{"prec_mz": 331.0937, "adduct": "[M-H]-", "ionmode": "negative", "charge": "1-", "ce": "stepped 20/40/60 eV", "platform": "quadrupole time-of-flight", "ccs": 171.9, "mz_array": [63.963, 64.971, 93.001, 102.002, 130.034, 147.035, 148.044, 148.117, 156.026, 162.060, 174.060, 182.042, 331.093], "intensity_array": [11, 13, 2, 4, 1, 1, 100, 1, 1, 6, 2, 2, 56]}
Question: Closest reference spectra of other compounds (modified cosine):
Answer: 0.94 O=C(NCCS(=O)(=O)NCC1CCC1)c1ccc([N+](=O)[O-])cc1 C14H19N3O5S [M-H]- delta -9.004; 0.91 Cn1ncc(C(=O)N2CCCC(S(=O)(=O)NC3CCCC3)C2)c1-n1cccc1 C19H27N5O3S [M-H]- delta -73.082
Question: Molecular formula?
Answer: C14H18F2N2O3S
Question: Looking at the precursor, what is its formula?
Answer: C14H17F2N2O3S-
Question: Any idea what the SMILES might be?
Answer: O=C(NCCS(=O)(=O)NCC1CCC1)c1cc(F)cc(F)c1
